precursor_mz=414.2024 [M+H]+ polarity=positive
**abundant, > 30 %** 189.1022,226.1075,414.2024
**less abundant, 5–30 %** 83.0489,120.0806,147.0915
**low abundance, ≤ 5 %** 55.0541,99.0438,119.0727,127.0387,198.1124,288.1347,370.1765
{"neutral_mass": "413.1951", "candidate_formulas": "C22H27N3O5 (+0.1 ppm), C13H29FN7O5P (-0.1 ppm), C19H28FN3O6 (-2.6 ppm), C15H32FN5O3S2 (+5.0 ppm); 45 CHNOPSFCl formulas within 5 ppm", "formula": "C22H27N3O5", "fragments": "226.1075 C11H16NO4+; 189.1022 C11H13N2O+; 147.0915 C9H11N2+; 120.0806 C8H10N+; 83.0489 C5H7O+", "rdbe": "11", "class": "Azaspirodecane derivatives", "name": "1-(1-ACETYL-2,3-DIHYDRO-1H-INDOL-5-YL)-4-{1,4-DIOXA-8-AZASPIRO[4.5]DECANE-8-CARBONYL}PYRROLIDIN-2-ONE", "smiles": "CC(=O)N1CCc2cc(N3CC(C(=O)N4CCC5(CC4)OCCO5)CC3=O)ccc21", "instrument": "Orbitrap ID-X", "collision_energy": "merged NCE 20/30/60"}
